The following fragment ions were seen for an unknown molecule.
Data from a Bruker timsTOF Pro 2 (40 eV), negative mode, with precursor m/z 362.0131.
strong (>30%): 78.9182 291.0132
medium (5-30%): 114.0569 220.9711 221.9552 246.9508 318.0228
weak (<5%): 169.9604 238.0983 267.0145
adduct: [M-H]-
formula: C15H14BrN3O3
smiles: C1CCC(C(=O)O)N1C(=O)c1cnn(-c2cccc(Br)c2)c1
